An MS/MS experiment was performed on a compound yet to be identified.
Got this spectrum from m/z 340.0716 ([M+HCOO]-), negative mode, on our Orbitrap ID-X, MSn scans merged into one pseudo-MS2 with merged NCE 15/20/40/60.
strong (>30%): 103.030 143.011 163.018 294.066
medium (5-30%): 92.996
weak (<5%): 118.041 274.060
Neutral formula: C14H9F4N3. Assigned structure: N#Cc1ccc(NCc2cc(F)cc(C(F)(F)F)c2)cn1. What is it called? 5-({[3-fluoro-5-(trifluoromethyl)phenyl]methyl}amino)pyridine-2-carbonitrile.
